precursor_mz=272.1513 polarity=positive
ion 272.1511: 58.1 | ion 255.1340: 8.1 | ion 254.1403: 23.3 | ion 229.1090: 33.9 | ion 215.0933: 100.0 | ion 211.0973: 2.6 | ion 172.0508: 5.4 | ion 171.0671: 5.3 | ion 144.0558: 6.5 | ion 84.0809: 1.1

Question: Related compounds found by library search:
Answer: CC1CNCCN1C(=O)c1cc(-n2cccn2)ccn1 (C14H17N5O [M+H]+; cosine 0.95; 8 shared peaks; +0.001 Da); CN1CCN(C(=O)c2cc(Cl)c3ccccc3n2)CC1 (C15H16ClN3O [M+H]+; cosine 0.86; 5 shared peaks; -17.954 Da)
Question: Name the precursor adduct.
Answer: [M+H]+
Question: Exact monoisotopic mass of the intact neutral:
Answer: 271.1433
Question: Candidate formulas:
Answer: C14H17N5O (+2.6 ppm), C8H19F2N5O3 (-5.8 ppm), C9H17F4N5 (+7.4 ppm), C9H23FN3O3P (-7.7 ppm), C11H23F2NO2S (+8.4 ppm); 14 CHNOPSFCl formulas within 10 ppm
Question: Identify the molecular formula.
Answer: C14H17N5O
Question: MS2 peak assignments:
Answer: 254.1403 C14H16N5+; 229.1090 C12H13N4O+; 215.0933 C11H11N4O+; 172.0508 C9H6N3O+; 171.0671 C9H7N4+; 144.0558 C8H6N3+
Question: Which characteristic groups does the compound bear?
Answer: amide; secondary amine; pyridine; piperazine; pyrazole
Question: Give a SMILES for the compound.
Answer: CC1CN(C(=O)c2cc(-n3cccn3)ccn2)CCN1
Question: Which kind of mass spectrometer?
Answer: Bruker timsTOF Pro 2
Question: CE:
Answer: 20 eV
Question: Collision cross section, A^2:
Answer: 162.5
